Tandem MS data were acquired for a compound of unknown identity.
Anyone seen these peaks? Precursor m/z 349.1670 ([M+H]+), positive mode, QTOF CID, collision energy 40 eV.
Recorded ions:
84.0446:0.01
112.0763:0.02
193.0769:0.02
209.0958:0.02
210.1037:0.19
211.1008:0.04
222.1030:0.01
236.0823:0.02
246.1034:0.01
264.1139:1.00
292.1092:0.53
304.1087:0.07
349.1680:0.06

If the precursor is [M+H]+, then M = 349.1670 - 1.0073 = 348.1597 Da.
Elemental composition C20H20N4O2 (+3.2 ppm, RDBE 13), picked from 59 formulas within 10 ppm.
My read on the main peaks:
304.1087 C18H14N3O2+, loss of dimethylamine or ethylamine (C2H7N)
292.1092 C17H14N3O2+, loss of C3H7N
264.1139 C16H14N3O+, loss of C4H7NO
210.1037 C13H12N3+, loss of C7H9NO2
On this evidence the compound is N-[3-(1H-1,3-benzodiazol-2-yl)phenyl]-1-ethyl-5-oxopyrrolidine-3-carboxamide (C20H20N4O2), SMILES CCN1CC(C(=O)Nc2cccc(-c3nc4ccccc4[nH]3)c2)CC1=O.
